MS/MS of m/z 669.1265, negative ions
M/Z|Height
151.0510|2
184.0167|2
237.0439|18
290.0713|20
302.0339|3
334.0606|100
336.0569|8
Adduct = [2M-H]-
Formula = C15H14ClN3O4
Precursor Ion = C30H27Cl2N6O8-
Rdbe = 10
Smiles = COC(=O)c1n[nH]c2c1CN(C(=O)c1cc(O)ccc1Cl)CC2
Instrument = Bruker timsTOF Pro 2
Collision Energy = stepped 20/40/60 eV
Ccs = 238.8
